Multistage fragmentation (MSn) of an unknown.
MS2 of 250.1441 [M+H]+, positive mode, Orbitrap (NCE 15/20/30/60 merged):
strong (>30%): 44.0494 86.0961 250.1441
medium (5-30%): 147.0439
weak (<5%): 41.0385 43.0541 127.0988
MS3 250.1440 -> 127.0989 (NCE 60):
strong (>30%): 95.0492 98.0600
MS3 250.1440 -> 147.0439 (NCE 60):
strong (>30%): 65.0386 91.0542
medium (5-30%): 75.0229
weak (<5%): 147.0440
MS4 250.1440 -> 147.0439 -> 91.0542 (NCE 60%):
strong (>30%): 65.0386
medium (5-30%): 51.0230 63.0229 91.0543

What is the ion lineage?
C14H20NO3+ -(C7H7O2)-> C7H13NO+
C14H20NO3+ -(C5H13NO)-> C9H7O2+ -(C2O2)-> C7H7+
1. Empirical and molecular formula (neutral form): C14H19NO3
2. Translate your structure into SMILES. CCCN1CCOC2c3cc(O)ccc3OCC21
